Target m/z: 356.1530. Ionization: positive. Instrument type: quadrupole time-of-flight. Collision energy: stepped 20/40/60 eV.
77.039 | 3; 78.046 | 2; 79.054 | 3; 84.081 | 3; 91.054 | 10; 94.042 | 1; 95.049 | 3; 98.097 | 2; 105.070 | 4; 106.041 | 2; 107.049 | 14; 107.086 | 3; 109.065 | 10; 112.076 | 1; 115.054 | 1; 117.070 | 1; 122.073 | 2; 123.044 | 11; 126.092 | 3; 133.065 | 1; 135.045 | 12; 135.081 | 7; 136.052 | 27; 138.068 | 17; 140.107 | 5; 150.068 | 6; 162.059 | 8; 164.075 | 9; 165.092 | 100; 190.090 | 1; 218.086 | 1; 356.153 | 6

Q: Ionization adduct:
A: [M+H]+
Q: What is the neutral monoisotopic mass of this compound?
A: 355.1453
Q: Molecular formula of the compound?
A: C17H25NO5S
Q: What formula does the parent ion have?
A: C17H26NO5S+
Q: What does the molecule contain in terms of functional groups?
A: amide; sulfone; methoxy; benzene ring
Q: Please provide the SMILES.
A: CCN(C(=O)C(C)Oc1ccc(C)cc1OC)C1CCS(=O)(=O)C1
